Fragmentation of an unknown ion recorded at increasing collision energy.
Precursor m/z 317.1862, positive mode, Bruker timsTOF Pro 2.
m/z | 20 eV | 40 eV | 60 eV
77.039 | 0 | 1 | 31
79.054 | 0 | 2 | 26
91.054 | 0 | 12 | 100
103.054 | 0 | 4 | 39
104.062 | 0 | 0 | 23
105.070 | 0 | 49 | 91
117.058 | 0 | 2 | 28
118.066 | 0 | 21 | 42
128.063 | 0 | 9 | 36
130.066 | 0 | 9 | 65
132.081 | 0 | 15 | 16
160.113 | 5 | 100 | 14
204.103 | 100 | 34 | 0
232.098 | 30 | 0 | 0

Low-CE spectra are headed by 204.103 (C12H14NO2+); high-CE spectra are headed by 91.054 (C7H7+).
{"adduct": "[M+H]+", "formula": "C18H24N2O3", "smiles": "O=C(NCC1CCC1)C(Cc1ccccc1)N1CCCOC1=O", "name": "N-(cyclobutylmethyl)-2-(2-oxo-1,3-oxazinan-3-yl)-3-phenylpropanamide"}
